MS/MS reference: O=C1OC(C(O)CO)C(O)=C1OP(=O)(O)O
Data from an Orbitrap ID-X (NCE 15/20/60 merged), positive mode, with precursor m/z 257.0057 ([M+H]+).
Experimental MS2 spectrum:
strong (>30%): 98.984 208.985 238.996
medium (5-30%): 55.018 57.033 67.018 83.013 85.028 95.013 97.028 113.023 129.018 141.018 196.985 220.985 257.006
